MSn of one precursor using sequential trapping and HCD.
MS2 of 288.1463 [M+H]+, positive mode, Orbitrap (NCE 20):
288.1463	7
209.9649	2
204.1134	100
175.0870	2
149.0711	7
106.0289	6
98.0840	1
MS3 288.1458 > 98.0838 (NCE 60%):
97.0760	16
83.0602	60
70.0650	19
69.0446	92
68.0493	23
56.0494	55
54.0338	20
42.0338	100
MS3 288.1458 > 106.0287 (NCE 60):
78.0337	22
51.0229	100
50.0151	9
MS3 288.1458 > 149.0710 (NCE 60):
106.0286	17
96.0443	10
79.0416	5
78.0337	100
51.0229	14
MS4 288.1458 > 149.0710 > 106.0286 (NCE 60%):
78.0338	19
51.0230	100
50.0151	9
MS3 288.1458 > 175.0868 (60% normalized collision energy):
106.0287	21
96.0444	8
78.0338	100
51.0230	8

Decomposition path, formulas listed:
C14H18N5O2+ -(C9H8N3O2)-> C5H10N2+
C14H18N5O2+ -(C8H14N4O)-> C6H4NO+
C14H18N5O2+ -(C6H9N3O)-> C8H9N2O+ -(C2H5N)-> C6H4NO+
C14H18N5O2+ -(C4H7N3O)-> C10H11N2O+
FORMULA	C14H17N5O2
SMILES	n1oc(C)nc1CN1CCN(C(=O)c2cccnc2)CC1
